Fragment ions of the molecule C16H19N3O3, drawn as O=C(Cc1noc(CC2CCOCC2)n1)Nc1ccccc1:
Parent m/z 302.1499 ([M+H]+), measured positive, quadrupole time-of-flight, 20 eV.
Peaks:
big peaks (> 30 %) | 94.066,176.083,284.140,302.151
mid-size peaks (5–30 %) | 83.050,127.076,159.056,183.113,209.093
